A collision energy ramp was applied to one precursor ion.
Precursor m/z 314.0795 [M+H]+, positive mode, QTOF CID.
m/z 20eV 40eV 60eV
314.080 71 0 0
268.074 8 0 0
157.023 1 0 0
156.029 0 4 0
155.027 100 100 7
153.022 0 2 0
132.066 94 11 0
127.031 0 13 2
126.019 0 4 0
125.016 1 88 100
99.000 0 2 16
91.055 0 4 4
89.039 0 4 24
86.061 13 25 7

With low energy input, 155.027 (C8H8ClO+) is the prominent product ion; with high energy input, 125.016 (C7H6Cl+) is.
Q: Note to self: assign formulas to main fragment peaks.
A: 155.027 C8H8ClO+; 132.066 C5H10NO3+; 127.031 C7H8Cl+; 125.016 C7H6Cl+; 99.000 C5H4Cl+; 89.039 C7H5+; 86.061 C4H8NO+
Q: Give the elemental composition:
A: C14H16ClNO5
Q: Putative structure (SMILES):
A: COc1ccc(Cl)cc1CC(=O)N1CCOC(C(=O)O)C1
